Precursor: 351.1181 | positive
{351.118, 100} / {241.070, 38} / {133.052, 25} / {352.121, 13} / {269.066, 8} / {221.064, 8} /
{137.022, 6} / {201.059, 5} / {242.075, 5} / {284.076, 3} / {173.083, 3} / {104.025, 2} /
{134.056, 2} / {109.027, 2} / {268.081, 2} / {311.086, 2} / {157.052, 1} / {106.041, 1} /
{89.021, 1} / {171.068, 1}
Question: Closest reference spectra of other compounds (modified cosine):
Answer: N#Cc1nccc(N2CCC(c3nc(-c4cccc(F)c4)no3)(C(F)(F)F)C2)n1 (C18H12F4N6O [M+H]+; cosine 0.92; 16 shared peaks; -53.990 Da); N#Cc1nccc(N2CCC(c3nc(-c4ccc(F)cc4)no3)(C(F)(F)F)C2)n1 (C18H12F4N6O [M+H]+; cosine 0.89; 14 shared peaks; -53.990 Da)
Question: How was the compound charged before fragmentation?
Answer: [M+H]+
Question: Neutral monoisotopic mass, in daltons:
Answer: 350.1103
Question: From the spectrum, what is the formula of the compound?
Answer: C15H13F3N6O
Question: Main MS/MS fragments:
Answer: 269.066 C11H8F3N4O+; 241.070 C10H8F3N4+
Question: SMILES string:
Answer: N#Cc1nccc(N2CCC(c3nc(C4CC4)no3)(C(F)(F)F)C2)n1
Question: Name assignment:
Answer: 4-[3-(3-cyclopropyl-1,2,4-oxadiazol-5-yl)-3-(trifluoromethyl)pyrrolidin-1-yl]pyrimidine-2-carbonitrile
Question: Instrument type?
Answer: Bruker timsTOF Pro 2
Question: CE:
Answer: stepped 20/40/60 eV
Question: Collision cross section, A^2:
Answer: 182.5
